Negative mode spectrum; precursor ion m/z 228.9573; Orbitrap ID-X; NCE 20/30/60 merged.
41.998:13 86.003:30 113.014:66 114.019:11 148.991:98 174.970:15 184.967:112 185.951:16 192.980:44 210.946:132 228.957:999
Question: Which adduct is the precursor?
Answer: [M-H]-
Question: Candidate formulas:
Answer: C7H4ClN2O3P (-1.0 ppm), C9HF3O2S (-1.6 ppm), C8H4Cl2N2O2 (-1.8 ppm), C5H7ClO6S (-2.7 ppm); 7 CHNOPSFCl formulas within 5 ppm
Question: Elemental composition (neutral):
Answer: C8H4Cl2N2O2
Question: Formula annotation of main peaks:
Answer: 210.946 C8HCl2N2O-, 184.967 C7H3Cl2N2-, 148.991 C7H2ClN2-
Question: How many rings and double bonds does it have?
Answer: 7
Question: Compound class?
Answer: Hydroxyindoles
Question: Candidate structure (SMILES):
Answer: O=Nc1c(O)[nH]c2c(Cl)c(Cl)ccc12
